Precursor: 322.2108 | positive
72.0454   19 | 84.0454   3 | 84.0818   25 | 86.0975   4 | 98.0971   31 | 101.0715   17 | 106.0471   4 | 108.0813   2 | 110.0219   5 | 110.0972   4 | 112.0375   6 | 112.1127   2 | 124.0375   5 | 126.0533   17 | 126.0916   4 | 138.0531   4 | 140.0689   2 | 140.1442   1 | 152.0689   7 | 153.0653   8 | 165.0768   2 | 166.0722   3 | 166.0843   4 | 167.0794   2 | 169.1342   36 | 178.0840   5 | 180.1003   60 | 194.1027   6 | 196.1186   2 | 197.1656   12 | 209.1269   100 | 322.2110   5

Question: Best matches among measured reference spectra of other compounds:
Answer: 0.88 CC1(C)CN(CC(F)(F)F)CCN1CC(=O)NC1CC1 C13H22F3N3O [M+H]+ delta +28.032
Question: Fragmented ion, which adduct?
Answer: [M+H]+
Question: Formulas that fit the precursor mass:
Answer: C15H26F3N3O (+2.3 ppm), C12H28ClN7O (-2.7 ppm), C17H27N3O3 (-5.3 ppm); 15 CHNOPSFCl formulas within 10 ppm
Question: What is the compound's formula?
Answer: C15H26F3N3O
Question: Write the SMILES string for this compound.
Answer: CC1(C)CN(CC(F)(F)F)CCN1CC(=O)NC1CCCC1
Question: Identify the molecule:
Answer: N-cyclopentyl-2-[2,2-dimethyl-4-(2,2,2-trifluoroethyl)piperazin-1-yl]acetamide
Question: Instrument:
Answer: Bruker timsTOF Pro 2
Question: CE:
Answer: 40 eV
Question: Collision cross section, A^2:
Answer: 177.3
